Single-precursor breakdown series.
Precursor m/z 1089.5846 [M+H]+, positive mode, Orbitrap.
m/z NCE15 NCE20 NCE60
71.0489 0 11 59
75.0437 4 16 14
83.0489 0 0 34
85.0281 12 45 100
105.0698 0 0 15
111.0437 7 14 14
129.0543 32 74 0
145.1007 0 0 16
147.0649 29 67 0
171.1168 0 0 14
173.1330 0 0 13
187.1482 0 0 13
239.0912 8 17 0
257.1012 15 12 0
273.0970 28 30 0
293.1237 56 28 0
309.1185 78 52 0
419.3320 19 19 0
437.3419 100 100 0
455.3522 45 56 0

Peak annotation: 147.0649 C6H11O4+; 129.0543 C6H9O3+; 111.0437 C6H7O2+; 85.0281 C4H5O2+; 83.0489 C5H7O+; 75.0437 C3H7O2+; 71.0489 C4H7O+
Elemental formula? C54H88O22
Class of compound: Prenol lipids / Terpene glycosides
Identify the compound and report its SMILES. CC1OC(OC2C(OC3CCC4(C)C(CCC5(C)C4C=CC46OCC7(CCC(C)(C)CC74)C(OC4OC(C)C(O)C(O)C4O)CC56C)C3(C)CO)OC(CO)C(O)C2OC2OC(CO)C(O)C(O)C2O)C(O)C(O)C1O
